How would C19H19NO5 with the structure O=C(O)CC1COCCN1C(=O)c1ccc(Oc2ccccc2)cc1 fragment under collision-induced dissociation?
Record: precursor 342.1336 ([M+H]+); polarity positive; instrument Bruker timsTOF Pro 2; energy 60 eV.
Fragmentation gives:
{141.071 [100]  115.055 [60]  197.061 [36]  168.058 [6]  169.065 [5]  77.040 [3]  121.029 [2]}
Ion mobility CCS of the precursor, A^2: 183.6
